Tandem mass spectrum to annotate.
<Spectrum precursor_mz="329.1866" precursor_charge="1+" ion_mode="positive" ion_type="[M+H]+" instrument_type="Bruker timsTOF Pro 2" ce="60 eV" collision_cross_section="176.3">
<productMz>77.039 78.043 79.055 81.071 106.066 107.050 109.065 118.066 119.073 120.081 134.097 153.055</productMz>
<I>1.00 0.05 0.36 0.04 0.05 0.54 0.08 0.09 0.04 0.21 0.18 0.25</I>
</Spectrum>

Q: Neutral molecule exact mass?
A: 328.1787
Q: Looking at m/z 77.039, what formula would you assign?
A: C6H5+
Q: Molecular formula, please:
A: C19H24N2O3
Q: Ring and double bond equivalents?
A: 9
Q: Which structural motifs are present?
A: carboxylic acid; tertiary amine; aniline nitrogen; benzene ring; piperazine; furan
Q: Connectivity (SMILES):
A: c1ccc(N2CCN(C(C)c3cc(C)c(C(=O)O)o3)CC2C)cc1
